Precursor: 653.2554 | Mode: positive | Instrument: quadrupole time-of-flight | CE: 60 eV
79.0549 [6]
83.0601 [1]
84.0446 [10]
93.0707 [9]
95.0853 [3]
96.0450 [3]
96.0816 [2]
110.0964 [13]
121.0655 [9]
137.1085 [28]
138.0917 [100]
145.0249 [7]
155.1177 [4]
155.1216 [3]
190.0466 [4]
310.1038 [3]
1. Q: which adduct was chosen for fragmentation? [2M+H]+
2. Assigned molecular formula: C16H17F3N2O2
3. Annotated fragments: 138.0917 C8H12NO+, 110.0964 C7H12N+, 84.0446 C4H6NO+
4. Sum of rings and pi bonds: 8
5. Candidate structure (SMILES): O=C(Cc1cc(F)c(F)cc1F)NC1CCC(=O)NC1C1CC1
6. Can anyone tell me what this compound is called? N-[(2S,3R)-2-cyclopropyl-6-oxopiperidin-3-yl]-2-(2,4,5-trifluorophenyl)acetamide
